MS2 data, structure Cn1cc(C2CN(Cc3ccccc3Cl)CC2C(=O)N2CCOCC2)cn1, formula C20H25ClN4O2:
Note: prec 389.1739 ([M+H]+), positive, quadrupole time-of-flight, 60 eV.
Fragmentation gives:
# m/z;Int.
89.0397;0.08
95.0614;0.07
99.0004;0.05
121.0769;0.05
125.0159;1.00
148.0875;0.02
